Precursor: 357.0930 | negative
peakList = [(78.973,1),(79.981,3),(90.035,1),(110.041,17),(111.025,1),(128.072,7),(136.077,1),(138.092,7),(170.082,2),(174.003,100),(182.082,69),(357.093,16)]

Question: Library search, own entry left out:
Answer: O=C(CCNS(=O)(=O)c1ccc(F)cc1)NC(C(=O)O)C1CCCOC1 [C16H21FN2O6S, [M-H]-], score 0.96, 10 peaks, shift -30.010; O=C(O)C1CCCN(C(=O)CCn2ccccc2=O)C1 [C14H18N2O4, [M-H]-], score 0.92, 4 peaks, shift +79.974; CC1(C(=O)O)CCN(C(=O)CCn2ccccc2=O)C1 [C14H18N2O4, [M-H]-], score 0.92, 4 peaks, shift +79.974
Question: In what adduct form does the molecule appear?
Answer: [M-H]-
Question: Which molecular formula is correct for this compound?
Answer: C15H19FN2O5S
Question: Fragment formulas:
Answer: 182.082 C9H12NO3-, 174.003 C6H5FNO2S-, 128.072 C6H10NO2-
Question: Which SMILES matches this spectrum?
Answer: O=C(CCNS(=O)(=O)c1ccc(F)cc1)NC(CC1CC1)C(=O)O
Question: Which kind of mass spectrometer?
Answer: Bruker timsTOF Pro 2
Question: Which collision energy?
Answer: stepped 20/40/60 eV
Question: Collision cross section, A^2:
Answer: 178.6
